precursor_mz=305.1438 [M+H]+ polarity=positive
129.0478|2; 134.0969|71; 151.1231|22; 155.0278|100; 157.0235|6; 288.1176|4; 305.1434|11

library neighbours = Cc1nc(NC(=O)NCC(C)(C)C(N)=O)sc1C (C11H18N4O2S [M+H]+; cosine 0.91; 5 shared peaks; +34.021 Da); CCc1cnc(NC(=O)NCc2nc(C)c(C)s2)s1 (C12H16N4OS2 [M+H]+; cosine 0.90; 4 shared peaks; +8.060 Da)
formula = C15H20N4OS
rdbe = 8
smiles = CNc1snc(C)c1C(=O)NCc1cccc(N(C)C)c1
instrument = Bruker timsTOF Pro 2
collision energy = 20 eV
ccs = 178.9
